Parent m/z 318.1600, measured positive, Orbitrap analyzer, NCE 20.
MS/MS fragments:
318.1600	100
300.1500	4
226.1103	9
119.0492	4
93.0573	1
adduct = [M+H]+
neutral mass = 317.1528
precursor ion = C20H20N3O+
fragments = 300.1500 C20H18N3+; 226.1103 C14H14N2O+; 119.0492 C8H7O+
neutral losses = H2O (water) to 300.1500
formula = C20H19N3O
rdbe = 13
groups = amide, aniline nitrogen, benzene ring, pyridine
smiles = c1cncc(CNc2ccc(NC(=O)c3cccc(C)c3)cc2)c1
